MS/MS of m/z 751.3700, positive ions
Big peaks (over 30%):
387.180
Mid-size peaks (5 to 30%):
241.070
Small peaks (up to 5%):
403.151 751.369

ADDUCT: [2M+Na]+
FORMULA: C21H24N4O2
PRECURSOR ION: C42H48N8NaO4+
NAME: 2-{N-[1-(4-propylphenyl)ethyl]-1-{1H-pyrrolo[2,3-b]pyridin-6-yl}formamido}acetamide
SMILES: CCCc1ccc(C(C)N(CC(N)=O)C(=O)c2ccc3cc[nH]c3n2)cc1
INSTRUMENT: Bruker timsTOF Pro 2
COLLISION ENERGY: 20/40/60 eV combined
CCS: 276.9
